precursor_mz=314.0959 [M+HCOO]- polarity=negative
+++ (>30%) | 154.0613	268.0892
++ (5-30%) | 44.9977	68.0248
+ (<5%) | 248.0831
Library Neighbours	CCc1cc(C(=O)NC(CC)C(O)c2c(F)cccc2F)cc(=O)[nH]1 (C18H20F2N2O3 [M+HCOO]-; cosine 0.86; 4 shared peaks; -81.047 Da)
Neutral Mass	269.0976
Candidate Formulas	C12H13F2N3O2 (+0.4 ppm), C9H14F3N3O3 (-3.8 ppm), C15H12FN3O (+4.7 ppm); 10 CHNOPSFCl formulas within 5 ppm
Formula	C12H13F2N3O2
Precursor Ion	C13H14F2N3O4-
Fragments	268.0892 C12H12F2N3O2-, 68.0248 C2H2N3-
Smiles	n1cncn1CC(O)(c1ccc(F)cc1F)C(C)O
Instrument	Orbitrap ID-X
Collision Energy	NCE 15
